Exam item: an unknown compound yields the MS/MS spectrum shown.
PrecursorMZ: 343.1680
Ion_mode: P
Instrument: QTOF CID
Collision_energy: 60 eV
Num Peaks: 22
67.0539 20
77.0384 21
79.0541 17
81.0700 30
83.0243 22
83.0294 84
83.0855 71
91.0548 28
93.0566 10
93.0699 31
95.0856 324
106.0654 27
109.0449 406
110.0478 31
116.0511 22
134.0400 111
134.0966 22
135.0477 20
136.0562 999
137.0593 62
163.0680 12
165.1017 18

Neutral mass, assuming [M+H]+: 343.1680 - 1.0073 = 342.1607 Da.
How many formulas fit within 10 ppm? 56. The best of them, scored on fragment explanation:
C17H19FN6O +0.8 ppm, 100%
C14H20F2N6O2 -2.5 ppm, 100%
C15H24FN4O2P -4.0 ppm, 100%
C16H23FN2O5 +4.7 ppm, 100%
C17H19FN6O and C14H20F2N6O2 tie on the fragments. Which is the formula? C17H19FN6O (+0.8 ppm, RDBE 11).
Product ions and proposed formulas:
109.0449 C7H6F+, loss of C10H14N6O; fluorobenzyl
93.0699 C7H9+, loss of C10H11FN6O
83.0855 C6H11+, loss of C11H9FN6O
Fragment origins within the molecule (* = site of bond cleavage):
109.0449 *c1ccc(F)c(C)c1
93.0699 *c1ccc(*)c(C)c1
83.0855 *C1CCCCC1
Best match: 2-[(5-cyclohexyl-1,2,4-oxadiazol-3-yl)methyl]-5-(4-fluoro-3-methylphenyl)-2H-1,2,3,4-tetrazole (C17H19FN6O), SMILES Cc1cc(-c2nnn(Cc3noc(C4CCCCC4)n3)n2)ccc1F
